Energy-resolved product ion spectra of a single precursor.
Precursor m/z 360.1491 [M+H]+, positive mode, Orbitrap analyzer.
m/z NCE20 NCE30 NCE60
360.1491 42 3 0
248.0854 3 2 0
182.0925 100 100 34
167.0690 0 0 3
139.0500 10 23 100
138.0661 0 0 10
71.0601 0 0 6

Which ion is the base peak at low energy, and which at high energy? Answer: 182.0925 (C8H12N3O2+) and 139.0500 (C6H7N2O2+), respectively.
Fragments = 182.0925 C8H12N3O2+; 139.0500 C6H7N2O2+
Formula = C17H21N5O2S
Smiles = s1cccc1-c1c(C)nn(CCNC(=O)c2cn(C)nc2OC)c1C
